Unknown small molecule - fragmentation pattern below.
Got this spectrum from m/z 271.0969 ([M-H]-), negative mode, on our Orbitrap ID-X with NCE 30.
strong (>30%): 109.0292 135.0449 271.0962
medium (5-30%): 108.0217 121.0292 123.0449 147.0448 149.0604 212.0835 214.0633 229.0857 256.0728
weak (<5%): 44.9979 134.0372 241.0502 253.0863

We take [M-H]-, so the intact neutral weighs 271.0969 + 1.0073 = 272.1042 Da.
Even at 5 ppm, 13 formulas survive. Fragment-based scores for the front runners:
C11H17ClN4O2 +0.6 ppm, 97%
C10H17N4O3P +1.3 ppm, 97%
C16H16O4 -2.5 ppm, 97%
Tied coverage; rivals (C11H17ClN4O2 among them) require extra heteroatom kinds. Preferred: C16H16O4, -2.5 ppm, RDBE 9.
Explained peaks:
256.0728 C15H12O4-, loss of a methyl radical (CH3)
229.0857 C14H13O3-, loss of C2H2O
212.0835 C14H12O2-, loss of C2H3O2
149.0604 C9H9O2-, loss of C7H6O2
147.0448 C9H7O2-, loss of C7H8O2
135.0449 C8H7O2-, loss of C8H8O2
123.0449 C7H7O2-, loss of C9H8O2
121.0292 C7H5O2-, loss of C9H10O2
109.0292 C6H5O2-, loss of C10H10O2
Observed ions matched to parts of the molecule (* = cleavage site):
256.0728 *Oc1ccc(C2COc3cc(O)ccc3C2)c(O)c1
149.0604 *C1COc2cc(O)ccc2C1
147.0448 *C1COc2cc(O)ccc2C1
123.0449 *c1ccc(OC)cc1O
Pretty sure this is (-)-Vestitol, C16H16O4, SMILES COc1ccc(C2COc3cc(O)ccc3C2)c(O)c1.
Because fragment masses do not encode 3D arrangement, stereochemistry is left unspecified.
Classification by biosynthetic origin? Shikimates and Phenylpropanoids > Isoflavonoids > Isoflavanones
